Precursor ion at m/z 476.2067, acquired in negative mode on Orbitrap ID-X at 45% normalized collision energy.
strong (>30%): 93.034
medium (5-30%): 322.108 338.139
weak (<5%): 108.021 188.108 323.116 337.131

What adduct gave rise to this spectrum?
[M-H]-
Exact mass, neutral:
477.2151
Precursor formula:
C28H30NO6-
Which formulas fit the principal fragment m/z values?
338.139 C20H20NO4-; 337.131 C20H19NO4-; 323.116 C19H17NO4-; 322.108 C19H16NO4-; 93.034 C6H5O-
Fragment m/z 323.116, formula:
C19H17NO4-
Which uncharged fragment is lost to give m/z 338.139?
C8H10O2
Which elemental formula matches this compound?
C28H31NO6
rdbe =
14
Please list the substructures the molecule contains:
ester; ketone; phenol; methoxy; benzene ring
Connectivity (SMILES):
COc1ccc(C2C(C(=O)OCCOc3ccccc3)=C(C)NC3=C2C(=O)CC(C)(C)C3)cc1O
